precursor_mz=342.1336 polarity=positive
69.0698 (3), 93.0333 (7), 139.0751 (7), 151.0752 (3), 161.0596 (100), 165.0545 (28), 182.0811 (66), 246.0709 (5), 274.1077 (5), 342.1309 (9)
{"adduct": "[M+H]+", "formula": "C19H19NO5", "fragments": "182.0811 C9H12NO3+; 165.0545 C9H9O3+; 161.0596 C10H9O2+", "smiles": "COc1cc(OC)cc(C(=O)NCC(c2ccco2)c2ccco2)c1", "instrument": "Orbitrap ID-X", "collision_energy": "20% (normalized)"}
